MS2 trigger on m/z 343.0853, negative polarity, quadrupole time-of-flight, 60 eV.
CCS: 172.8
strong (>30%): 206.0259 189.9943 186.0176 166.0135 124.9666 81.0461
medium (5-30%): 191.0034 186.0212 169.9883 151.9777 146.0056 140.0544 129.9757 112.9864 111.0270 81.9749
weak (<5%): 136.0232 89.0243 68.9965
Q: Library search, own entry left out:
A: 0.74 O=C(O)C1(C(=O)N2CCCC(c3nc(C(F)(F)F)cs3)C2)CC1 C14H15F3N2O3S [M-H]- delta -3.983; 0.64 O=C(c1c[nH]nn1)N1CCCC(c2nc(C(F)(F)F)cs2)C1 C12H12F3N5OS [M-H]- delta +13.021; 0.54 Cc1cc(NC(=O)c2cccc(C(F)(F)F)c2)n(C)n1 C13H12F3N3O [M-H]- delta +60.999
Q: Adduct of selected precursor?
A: [M-H]-
Q: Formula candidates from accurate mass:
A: C13H18Cl2N6O (+1.9 ppm), C14H15F3N4OS (+2.1 ppm), C10H15F3N4O6 (-5.2 ppm), C18H16O7 (+8.6 ppm); 93 CHNOPSFCl formulas within 10 ppm
Q: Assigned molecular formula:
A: C14H15F3N4OS
Q: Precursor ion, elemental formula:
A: C14H14F3N4OS-
Q: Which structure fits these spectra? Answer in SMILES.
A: O=C(Cc1ccn[nH]1)N1CCCC(c2nc(C(F)(F)F)cs2)C1
